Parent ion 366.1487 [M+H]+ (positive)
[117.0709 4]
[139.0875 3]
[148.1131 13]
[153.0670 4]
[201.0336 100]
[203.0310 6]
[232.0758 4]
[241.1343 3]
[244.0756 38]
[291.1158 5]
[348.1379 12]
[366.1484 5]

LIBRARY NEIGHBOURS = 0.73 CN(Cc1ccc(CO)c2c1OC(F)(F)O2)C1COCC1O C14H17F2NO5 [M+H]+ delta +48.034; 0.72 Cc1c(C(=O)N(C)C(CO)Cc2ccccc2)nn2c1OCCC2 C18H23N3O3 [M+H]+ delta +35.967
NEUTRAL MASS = 365.1409
CANDIDATE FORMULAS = C25H19NO2 (-0.4 ppm), C17H23N3O4S (+1.4 ppm), C18H19N7S (-2.3 ppm), C18H24FN3S2 (+5.1 ppm); 83 CHNOPSFCl formulas within 10 ppm
FORMULA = C17H23N3O4S
PRECURSOR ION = C17H24N3O4S+
RDBE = 8
SMILES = CNC(=O)c1cc(S(=O)(=O)N(C)CC(O)Cc2ccccc2)cn1C
NAME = 4-[(2-hydroxy-3-phenylpropyl)(methyl)sulfamoyl]-N,1-dimethyl-1H-pyrrole-2-carboxamide
INSTRUMENT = Bruker timsTOF Pro 2
COLLISION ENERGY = 20 eV
CCS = 183.8
